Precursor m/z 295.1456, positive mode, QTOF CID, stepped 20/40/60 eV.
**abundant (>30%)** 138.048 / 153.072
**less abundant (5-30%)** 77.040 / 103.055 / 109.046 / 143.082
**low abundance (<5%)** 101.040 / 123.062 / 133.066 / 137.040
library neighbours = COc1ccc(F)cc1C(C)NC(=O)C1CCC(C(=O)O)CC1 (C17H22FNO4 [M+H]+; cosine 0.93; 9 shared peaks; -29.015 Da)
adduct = [M+H]+
neutral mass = 294.1380
candidate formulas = C17H23ClO2 (-1.1 ppm), C15H19FN2O3 (+1.2 ppm), C12H24Cl2N4 (+1.8 ppm), C13H16F2N6 (-7.2 ppm); 25 CHNOPSFCl formulas within 10 ppm
formula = C15H19FN2O3
fragments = 153.072 C9H10FO+, 143.082 C6H11N2O2+, 138.048 C8H7FO+, 123.062 C8H8F+, 109.046 C7H6F+
smiles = COc1ccc(F)cc1C(C)NC(=O)C1CC(=O)N(C)C1
